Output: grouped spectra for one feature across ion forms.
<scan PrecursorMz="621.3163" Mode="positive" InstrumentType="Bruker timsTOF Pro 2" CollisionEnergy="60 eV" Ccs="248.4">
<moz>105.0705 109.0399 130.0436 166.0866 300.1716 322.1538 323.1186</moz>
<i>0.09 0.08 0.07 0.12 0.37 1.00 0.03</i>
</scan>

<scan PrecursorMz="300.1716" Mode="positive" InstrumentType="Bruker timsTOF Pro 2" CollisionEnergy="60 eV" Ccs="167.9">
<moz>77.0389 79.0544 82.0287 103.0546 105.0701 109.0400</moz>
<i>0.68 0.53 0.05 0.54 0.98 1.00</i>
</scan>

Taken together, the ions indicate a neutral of 299.1635 from 621.3163 as [2M+Na]+; 299.1643 from 300.1716 as [M+H]+.
FORMULA: C17H21N3O2
FRAGMENTS: from the [2M+Na]+ precursor, 322.1538 C17H21N3NaO2+; 109.0399 C5H5N2O+; 105.0705 C8H9+
SMILES: Cn1cc(C(=O)N(CCc2ccccc2)C2CCOC2)cn1
